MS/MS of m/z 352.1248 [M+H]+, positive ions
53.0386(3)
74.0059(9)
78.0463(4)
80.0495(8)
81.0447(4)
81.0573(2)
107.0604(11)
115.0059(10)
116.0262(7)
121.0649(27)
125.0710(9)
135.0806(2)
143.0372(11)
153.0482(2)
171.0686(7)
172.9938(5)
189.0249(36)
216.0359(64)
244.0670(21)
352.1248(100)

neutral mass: 351.1172
formula: C17H22ClN3OS
groups: methoxy; thioether; benzene ring; pyrimidine; aryl chloride
smiles: CCN(CC)c1nc(SC)nc(Cl)c1Cc1ccc(OC)cc1
instrument: Orbitrap ID-X, MSn scans merged into one pseudo-MS2
collision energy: NCE 20/40/45/60 merged
